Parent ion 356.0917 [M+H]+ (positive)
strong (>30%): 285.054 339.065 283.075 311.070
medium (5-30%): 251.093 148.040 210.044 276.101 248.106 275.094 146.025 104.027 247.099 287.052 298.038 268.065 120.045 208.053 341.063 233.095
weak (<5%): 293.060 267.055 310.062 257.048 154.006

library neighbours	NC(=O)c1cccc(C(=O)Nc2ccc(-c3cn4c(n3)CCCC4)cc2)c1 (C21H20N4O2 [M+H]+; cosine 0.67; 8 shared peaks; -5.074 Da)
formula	C17H14ClN5O2
neutral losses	H3N (ammonia) to 339.065; CH3NO (formamide (or NH3 + CO)) to 311.070
smiles	C(N)(=O)c1cccc(C(=O)Nc2ccc(-c3n[nH]c(C)n3)c(Cl)c2)c1
instrument	Bruker timsTOF Pro 2
collision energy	40 eV
ccs	181.9
